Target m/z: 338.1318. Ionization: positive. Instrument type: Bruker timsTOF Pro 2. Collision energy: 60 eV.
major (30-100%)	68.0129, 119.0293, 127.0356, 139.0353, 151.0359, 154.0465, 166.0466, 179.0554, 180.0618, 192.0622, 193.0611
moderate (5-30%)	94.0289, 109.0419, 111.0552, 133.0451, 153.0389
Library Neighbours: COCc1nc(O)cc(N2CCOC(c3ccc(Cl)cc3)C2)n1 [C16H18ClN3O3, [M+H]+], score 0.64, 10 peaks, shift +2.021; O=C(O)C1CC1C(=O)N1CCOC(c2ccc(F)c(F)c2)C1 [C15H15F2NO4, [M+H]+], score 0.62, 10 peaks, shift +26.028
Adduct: [M+H]+
Candidate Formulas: C16H17F2N3O3 (+2.2 ppm), C21H20ClNO (+3.5 ppm), C11H15F4N7O (-8.6 ppm), C14H25FNO3PS (-9.4 ppm); 59 CHNOPSFCl formulas within 10 ppm
Formula: C16H17F2N3O3
Precursor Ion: C16H18F2N3O3+
Fragments: 180.0618 C10H8F2N+; 166.0466 C9H6F2N+; 151.0359 C9H5F2+; 139.0353 C8H5F2+; 127.0356 C7H5F2+
Smiles: COCc1nc(O)cc(N2CCOC(c3ccc(F)c(F)c3)C2)n1
